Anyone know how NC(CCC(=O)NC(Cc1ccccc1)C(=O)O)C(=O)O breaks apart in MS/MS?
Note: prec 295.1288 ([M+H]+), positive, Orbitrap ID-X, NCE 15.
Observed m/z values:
m/z	Height %	annotation
84.0443	3	C4H6NO+
120.0807	44	C8H10N+
130.0498	5	C5H8NO3+
166.0863	100	C9H12NO2+
186.0914	3	C12H12NO+
232.0971	5	C13H14NO3+
278.1026	6	C14H16NO5+
295.1291	10	C14H19N2O5+
